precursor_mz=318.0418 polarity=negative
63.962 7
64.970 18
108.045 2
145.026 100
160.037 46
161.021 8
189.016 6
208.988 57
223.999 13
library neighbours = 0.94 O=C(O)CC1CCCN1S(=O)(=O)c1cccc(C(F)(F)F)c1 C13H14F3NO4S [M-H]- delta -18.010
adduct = [M-H]-
formula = C13H12F3NO3S
smiles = O=S(=O)(NCCc1ccoc1)c1cccc(C(F)(F)F)c1
instrument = Orbitrap ID-X
collision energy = NCE 60%
